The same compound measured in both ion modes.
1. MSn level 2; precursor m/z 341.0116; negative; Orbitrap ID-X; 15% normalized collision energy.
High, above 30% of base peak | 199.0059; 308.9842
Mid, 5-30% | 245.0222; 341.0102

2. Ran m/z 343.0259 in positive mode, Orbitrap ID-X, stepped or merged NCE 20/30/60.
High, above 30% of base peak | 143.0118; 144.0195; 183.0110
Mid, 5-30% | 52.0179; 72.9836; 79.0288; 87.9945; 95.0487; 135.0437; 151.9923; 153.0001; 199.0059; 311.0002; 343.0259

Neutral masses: 342.0189 from 341.0116 as [M-H]-; 342.0186 from 343.0259 as [M+H]+.
1. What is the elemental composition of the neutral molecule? C12H11ClN4O4S
2. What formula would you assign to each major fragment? from the [M-H]- precursor, 308.9842 C11H6ClN4O3S-
3. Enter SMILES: COC(=O)c1ccccc1S(=O)(=O)NNc1ccc(Cl)nn1
